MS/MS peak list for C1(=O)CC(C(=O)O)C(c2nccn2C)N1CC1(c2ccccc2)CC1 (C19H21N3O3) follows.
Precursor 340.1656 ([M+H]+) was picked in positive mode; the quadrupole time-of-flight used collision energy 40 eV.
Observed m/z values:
| m/z | rel. int. |
|---|---|
| 83.061 | 870 |
| 91.055 | 484 |
| 103.055 | 382 |
| 116.063 | 125 |
| 119.061 | 123 |
| 120.068 | 80 |
| 121.077 | 999 |
| 129.071 | 150 |
| 131.086 | 655 |
| 147.056 | 68 |
| 149.072 | 484 |
| 158.097 | 158 |
| 164.082 | 77 |
| 165.067 | 742 |
| 192.077 | 84 |
| 193.061 | 538 |
| 210.087 | 97 |
